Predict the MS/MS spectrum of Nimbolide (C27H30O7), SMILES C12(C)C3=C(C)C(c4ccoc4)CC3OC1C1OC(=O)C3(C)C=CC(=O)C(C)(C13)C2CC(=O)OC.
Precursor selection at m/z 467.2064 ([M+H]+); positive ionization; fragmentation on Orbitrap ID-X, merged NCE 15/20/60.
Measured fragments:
|mass|Height|assignment|
|:-:|:-:|:-:|
|55.0180|5|C3H3O+|
|91.0545|6|C7H7+|
|119.0857|6|C9H11+|
|121.0655|4|C8H9O+|
|123.0807|9|C8H11O+|
|135.0808|16|C9H11O+|
|147.0799|33||
|159.0811|8|C11H11O+|
|173.0964|6|C12H13O+|
|183.0815|8|C13H11O+|
|197.0974|8|C14H13O+|
|211.0765|9|C14H11O2+|
|226.1004|5|C15H14O2+|
|239.1077|5|C16H15O2+|
|435.1798|100|C26H27O6+|
|467.2058|12|C27H31O7+|
